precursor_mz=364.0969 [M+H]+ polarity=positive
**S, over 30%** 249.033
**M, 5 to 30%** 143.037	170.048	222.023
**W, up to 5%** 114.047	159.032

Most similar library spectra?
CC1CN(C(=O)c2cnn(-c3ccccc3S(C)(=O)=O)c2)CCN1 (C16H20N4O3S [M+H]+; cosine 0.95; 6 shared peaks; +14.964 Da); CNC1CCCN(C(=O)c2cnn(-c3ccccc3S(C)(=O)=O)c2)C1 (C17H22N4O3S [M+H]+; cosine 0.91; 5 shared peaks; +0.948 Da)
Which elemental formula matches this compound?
C16H17N3O5S
Can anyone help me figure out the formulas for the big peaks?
249.033 C11H9N2O3S+
Structure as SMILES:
CS(=O)(=O)c1ccccc1-n1cc(C(=O)N2CCCC2C(=O)O)cn1
Substance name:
1-[1-(2-methanesulfonylphenyl)-1H-pyrazole-4-carbonyl]pyrrolidine-2-carboxylic acid
Which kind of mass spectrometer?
Bruker timsTOF Pro 2
Collision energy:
40 eV
Collision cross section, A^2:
181.4
